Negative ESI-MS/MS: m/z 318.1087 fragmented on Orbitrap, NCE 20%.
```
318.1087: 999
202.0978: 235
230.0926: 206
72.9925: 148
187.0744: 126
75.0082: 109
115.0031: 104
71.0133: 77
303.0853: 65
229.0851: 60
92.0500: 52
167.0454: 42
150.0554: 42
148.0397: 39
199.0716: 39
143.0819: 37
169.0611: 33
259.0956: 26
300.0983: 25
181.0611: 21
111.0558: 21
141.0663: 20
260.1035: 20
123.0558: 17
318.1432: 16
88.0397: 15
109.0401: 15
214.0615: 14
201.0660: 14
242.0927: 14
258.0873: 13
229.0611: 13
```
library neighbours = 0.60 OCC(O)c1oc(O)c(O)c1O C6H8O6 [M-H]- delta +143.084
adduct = [M-H]-
formula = C15H17N3O5
smiles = Cc1c(NC(=O)COCC(=O)O)c(=O)n(-c2ccccc2)n1C
